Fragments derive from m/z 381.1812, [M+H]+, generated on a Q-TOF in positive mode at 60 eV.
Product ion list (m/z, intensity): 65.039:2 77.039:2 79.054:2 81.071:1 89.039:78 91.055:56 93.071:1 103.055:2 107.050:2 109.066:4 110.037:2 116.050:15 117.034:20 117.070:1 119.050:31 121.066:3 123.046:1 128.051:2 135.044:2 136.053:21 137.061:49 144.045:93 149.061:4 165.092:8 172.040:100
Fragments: 172.040 C10H6NO2+; 144.045 C9H6NO+; 137.061 C8H9O2+; 136.053 C8H8O2+; 119.050 C8H7O+; 117.034 C8H5O+; 91.055 C7H7+; 89.039 C7H5+
Diagnostic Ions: 91.055 = benzyl/tropylium
Formula: C22H24N2O4
Smiles: C(=O)(NCCc1ccc(OCC)c(OCC)c1)c1c[nH]c(=O)c2ccccc12
